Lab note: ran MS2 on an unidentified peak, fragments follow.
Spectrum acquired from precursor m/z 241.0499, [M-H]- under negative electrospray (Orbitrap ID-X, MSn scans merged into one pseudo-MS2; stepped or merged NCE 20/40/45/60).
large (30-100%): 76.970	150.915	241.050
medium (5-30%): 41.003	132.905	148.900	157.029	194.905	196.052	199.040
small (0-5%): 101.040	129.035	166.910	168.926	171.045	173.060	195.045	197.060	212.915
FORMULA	C14H10O4
SMILES	Oc1cc(O)cc(-c2cc3ccc(O)cc3o2)c1
NAME	Moracin M
